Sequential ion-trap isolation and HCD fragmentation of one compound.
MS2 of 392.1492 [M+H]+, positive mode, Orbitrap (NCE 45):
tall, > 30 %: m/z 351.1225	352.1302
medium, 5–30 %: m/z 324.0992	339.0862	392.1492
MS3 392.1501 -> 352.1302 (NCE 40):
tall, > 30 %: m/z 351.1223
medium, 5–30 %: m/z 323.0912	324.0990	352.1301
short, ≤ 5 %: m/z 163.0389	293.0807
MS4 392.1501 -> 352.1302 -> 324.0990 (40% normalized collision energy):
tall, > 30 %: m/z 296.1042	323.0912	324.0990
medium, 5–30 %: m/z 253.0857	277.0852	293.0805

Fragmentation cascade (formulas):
C23H22NO5+ -(C2H2N)-> C21H20O5+ -(C2H4)-> C19H16O5+
formula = C23H21NO5
smiles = CCc1cc2c(=O)c(-c3ccc4c(c3)OCCCO4)c(C)oc2cc1OCC#N
